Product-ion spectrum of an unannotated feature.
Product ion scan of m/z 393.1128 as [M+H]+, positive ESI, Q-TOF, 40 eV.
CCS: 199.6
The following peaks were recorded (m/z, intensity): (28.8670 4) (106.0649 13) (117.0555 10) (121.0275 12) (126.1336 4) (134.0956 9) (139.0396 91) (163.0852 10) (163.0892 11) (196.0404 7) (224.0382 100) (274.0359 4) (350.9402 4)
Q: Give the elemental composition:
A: C18H20N2O6S
Q: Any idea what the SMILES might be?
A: Cc1oc(CN(C)C(=O)c2cccc(N3CCCS3(=O)=O)c2)cc1C(=O)O
